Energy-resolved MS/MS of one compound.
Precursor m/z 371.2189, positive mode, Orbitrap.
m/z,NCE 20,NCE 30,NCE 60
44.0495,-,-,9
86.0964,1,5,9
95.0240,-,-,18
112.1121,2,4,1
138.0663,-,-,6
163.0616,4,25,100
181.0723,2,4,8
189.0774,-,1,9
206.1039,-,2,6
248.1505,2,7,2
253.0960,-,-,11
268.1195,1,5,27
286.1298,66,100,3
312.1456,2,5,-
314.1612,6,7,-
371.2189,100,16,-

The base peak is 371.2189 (C19H27N6O2+) when the collision energy is low and 163.0616 (C7H7N4O+) when it is high.
{"adduct": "[M+H]+", "fragments": "286.1298 C14H16N5O2+, 268.1195 C14H14N5O+, 163.0616 C7H7N4O+", "formula": "C19H26N6O2", "smiles": "COc1ccc(NC(=O)c2cnc(N3CCN(C(C)C)CC3)nc2N)cc1", "name": "4-amino-N-(4-methoxyphenyl)-2-[4-(propan-2-yl)piperazin-1-yl]pyrimidine-5-carboxamide"}
